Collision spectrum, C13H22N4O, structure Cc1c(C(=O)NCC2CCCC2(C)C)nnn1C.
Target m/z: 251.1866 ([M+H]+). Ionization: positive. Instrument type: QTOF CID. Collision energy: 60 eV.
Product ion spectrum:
155.0899(100) / 83.0616(100) / 81.0694(97) / 125.0710(56) / 97.0750(31) / 69.0704(24) / 96.0833(13) / 94.0651(13) / 98.0593(12) / 91.0548(11) / 84.0818(11) / 86.0848(10) / 77.0399(9) / 122.0606(9)
Ion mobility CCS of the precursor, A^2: 164.2
